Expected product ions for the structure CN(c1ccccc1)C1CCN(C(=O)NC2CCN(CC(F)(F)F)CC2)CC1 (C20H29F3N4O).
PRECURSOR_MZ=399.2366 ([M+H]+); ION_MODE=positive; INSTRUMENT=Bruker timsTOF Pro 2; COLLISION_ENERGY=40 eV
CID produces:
84.0815,"0.26" [C5H10N+]
108.0812,"0.06" [C7H10N+]
112.0374,"0.03" [C3H5F3N+]
138.0531,"0.04" [C5H7F3N+]
146.0972,"0.07"
164.0688,"0.17" [C7H9F3N+]
166.0843,"1.00" [C7H11F3N+]
189.1026,"0.20" [C11H13N2O+]
209.0901,"0.88" [C8H12F3N2O+]
